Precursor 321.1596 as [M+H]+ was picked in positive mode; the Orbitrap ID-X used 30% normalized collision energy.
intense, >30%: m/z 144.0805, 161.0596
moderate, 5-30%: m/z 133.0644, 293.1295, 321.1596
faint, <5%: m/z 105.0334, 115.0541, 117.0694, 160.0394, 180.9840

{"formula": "C20H20N2O2", "fragments": "161.0596 C10H9O2+, 144.0805 C10H10N+, 133.0644 C9H9O+, 105.0334 C7H5O+", "diagnostic_ions": "105.0334 = benzoyl", "smiles": "O=C(CCC(=O)c1ccccc1)NCCc1c[nH]c2ccccc12"}
